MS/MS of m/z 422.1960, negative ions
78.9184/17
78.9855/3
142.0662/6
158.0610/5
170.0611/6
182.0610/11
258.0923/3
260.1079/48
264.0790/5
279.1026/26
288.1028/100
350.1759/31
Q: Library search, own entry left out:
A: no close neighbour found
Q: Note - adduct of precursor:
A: [M-H]-
Q: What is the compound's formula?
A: C25H29NO5
Q: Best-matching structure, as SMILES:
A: COCCCNC(=O)C(C)Oc1cc(C)cc2oc(=O)c(Cc3ccccc3)c(C)c12
Q: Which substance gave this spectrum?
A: 2-[(3-benzyl-4,7-dimethyl-2-oxo-2H-chromen-5-yl)oxy]-N-(3-methoxypropyl)propanamide
Q: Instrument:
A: Orbitrap ID-X, MSn scans merged into one pseudo-MS2
Q: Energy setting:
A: stepped or merged NCE 15/20/40/60
